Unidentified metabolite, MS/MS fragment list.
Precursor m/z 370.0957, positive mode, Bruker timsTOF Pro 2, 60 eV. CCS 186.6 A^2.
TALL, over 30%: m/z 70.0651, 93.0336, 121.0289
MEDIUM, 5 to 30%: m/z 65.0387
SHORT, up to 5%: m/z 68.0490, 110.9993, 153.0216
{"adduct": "[M+H]+", "neutral_mass": "369.0880", "precursor_ion": "C19H17ClN3O3+", "fragments": "121.0289 C7H5O2+; 93.0336 C6H5O+; 70.0651 C4H8N+; 65.0387 C5H5+", "diagnostic_ions": "70.0651 = pyrrolinium (proline/pyrrolidine immonium)", "formula": "C19H16ClN3O3", "rdbe": "13", "groups": "amide, phenol, benzene ring, pyrrolidine, aryl chloride", "smiles": "O=C(c1ccccc1O)N1CCCC1c1nc(-c2cccc(Cl)c2)no1", "name": "2-{2-[3-(3-chlorophenyl)-1,2,4-oxadiazol-5-yl]pyrrolidine-1-carbonyl}phenol"}
